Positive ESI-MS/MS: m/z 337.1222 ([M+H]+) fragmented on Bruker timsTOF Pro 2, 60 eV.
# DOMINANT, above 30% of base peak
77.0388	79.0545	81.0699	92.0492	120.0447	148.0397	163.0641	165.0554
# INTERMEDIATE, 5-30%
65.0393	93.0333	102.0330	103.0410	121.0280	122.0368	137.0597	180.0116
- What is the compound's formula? C16H20N2O4S
- Which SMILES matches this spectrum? COc1ccc(-c2nnc(SCC3CCCCO3)o2)cc1OC
- Name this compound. 2-(3,4-dimethoxyphenyl)-5-{[(oxan-2-yl)methyl]sulfanyl}-1,3,4-oxadiazole
